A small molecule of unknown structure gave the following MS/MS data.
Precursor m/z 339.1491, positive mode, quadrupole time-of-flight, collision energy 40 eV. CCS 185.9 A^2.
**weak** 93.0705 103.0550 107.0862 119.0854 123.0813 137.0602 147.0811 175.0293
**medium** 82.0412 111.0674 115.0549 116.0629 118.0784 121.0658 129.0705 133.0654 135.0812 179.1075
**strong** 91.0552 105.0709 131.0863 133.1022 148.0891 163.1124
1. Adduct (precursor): [M+H]+
2. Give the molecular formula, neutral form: C15H22N4O3S
3. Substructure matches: methoxy, sulfonamide, benzene ring
4. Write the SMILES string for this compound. COc1cc(C)c(S(=O)(=O)N(C)Cc2nnc[nH]2)cc1C(C)C
